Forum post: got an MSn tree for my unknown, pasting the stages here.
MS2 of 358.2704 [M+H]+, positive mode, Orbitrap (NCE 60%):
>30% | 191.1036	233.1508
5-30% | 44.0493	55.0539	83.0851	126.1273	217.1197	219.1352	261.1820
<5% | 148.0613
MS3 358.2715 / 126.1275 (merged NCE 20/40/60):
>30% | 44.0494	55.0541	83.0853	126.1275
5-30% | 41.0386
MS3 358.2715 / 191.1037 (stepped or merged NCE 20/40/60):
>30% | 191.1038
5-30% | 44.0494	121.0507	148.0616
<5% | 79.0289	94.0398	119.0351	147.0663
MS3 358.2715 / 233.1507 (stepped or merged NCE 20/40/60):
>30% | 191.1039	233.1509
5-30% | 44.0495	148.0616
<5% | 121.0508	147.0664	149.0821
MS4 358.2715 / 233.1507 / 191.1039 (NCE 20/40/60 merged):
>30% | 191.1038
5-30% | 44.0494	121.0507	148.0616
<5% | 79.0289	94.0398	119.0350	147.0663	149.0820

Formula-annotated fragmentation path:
C19H32N7+, minus C11H16N6 gives C8H16N+
C19H32N7+, minus C11H21N gives C8H11N6+
C19H32N7+, minus C8H15N gives C11H17N6+, minus C3H6 gives C8H11N6+
{"formula": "C19H31N7", "smiles": "C1CN(C2CCCCC2)CCN1c1nc(NC(C)C)c2cnn(C)c2n1", "name": "6-(4-CYCLOHEXYLPIPERAZIN-1-YL)-1-METHYL-N-(PROPAN-2-YL)-1H-PYRAZOLO[3,4-D]PYRIMIDIN-4-AMINE"}
